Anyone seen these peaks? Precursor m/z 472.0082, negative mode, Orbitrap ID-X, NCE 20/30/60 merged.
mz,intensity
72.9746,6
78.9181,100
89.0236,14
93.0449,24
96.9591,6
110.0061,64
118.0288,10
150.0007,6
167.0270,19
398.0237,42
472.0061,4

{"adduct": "[M-H]-", "formula": "C19H16BrN5O3S", "groups": "ester, amide, thioether, benzene ring, pyridine, pyrazole, aryl bromide", "smiles": "O(C(=O)c1c(Br)cnn1C)c1cccc(C=NNC(=O)CSc2ccccn2)c1"}
